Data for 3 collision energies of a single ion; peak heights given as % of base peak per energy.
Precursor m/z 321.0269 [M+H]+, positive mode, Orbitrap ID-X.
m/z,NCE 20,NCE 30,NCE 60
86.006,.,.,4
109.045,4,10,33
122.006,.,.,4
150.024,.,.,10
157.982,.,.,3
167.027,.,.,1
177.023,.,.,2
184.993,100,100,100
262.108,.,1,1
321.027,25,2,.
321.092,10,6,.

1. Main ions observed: 184.993 C7H6ClN2S+, 150.024 C7H6N2S+, 109.045 C7H6F+
2. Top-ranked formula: C15H10ClFN2OS
3. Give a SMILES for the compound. s1c(NC(=O)Cc2ccc(F)cc2)nc2c(Cl)cccc12
